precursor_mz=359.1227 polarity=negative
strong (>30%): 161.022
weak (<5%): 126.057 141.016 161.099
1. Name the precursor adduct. [M-H]-
2. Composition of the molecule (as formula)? C16H19F3N2O4
3. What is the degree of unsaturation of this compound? 7
4. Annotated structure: O=C(CN1CCCC1C(=O)O)NCCOc1ccc(C(F)(F)F)cc1
5. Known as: 1-[({2-[4-(trifluoromethyl)phenoxy]ethyl}carbamoyl)methyl]pyrrolidine-2-carboxylic acid
6. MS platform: Bruker timsTOF Pro 2
7. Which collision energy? 40 eV
8. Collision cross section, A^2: 182.8
